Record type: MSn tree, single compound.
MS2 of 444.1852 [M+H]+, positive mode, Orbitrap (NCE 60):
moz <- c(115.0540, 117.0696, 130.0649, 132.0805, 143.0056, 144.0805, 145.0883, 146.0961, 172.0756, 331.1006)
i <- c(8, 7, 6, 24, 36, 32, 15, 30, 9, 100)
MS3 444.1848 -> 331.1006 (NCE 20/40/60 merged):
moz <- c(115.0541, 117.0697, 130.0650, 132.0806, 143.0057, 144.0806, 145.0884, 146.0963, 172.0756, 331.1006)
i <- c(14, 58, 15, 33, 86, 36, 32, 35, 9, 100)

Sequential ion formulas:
C24H28ClFN3O2+ -(C6H11NO)-> C18H17ClFN2O+
Formula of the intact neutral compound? C24H27ClFN3O2. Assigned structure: O=C(CN1CCc2ccccc2C1C(=O)N1CCCCC1)NCc1ccc(F)cc1Cl. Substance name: N-[(2-CHLORO-4-FLUOROPHENYL)METHYL]-2-[1-(PIPERIDINE-1-CARBONYL)-1,2,3,4-TETRAHYDROISOQUINOLIN-2-YL]ACETAMIDE.
